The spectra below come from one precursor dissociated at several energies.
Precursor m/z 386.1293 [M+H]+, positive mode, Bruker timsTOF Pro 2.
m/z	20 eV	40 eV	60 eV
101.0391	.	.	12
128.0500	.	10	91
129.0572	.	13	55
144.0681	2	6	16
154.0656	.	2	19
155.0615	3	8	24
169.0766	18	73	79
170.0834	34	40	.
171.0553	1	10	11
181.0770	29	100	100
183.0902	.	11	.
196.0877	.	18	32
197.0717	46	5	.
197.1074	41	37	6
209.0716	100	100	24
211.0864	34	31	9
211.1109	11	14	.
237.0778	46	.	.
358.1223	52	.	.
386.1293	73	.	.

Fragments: 237.0778 C13H9N4O+; 129.0572 C9H7N+; 128.0500 C9H6N+
Formula: C18H19N5O3S
Smiles: Cc1c(C(=O)N(C)C2CCS(=O)(=O)C2)nnn1-c1cccc2cccnc12
